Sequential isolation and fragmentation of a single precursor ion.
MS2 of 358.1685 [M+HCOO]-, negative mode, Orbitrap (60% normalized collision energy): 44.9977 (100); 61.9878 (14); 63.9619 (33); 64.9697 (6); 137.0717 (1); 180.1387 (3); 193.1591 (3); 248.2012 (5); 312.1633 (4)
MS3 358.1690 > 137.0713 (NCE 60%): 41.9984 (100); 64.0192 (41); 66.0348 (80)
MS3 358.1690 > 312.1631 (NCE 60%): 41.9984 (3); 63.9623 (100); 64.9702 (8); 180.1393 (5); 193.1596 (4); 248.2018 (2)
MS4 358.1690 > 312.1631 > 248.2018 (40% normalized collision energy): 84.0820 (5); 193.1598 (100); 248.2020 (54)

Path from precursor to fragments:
C17H28NO5S- -(CH2O2)-> C16H26NO3S- -(O2S)-> C16H26NO-
formula: C16H27NO3S
smiles: O=C(NC1CCS(=O)(=O)CC1)C1CCC2CCCCC2C1
